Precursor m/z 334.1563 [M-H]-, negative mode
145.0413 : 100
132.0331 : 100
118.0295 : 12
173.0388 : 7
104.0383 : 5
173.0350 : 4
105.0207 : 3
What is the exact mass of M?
335.1634
Which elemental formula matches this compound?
C20H21N3O2
Degrees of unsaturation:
12
Predicted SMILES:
C1Cc2ccccc2C(N(C)C(=O)Cn2ccc(C)c(C#N)c2=O)C1
Which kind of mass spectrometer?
Bruker timsTOF Pro 2
Energy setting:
40 eV
Collision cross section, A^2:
179.5
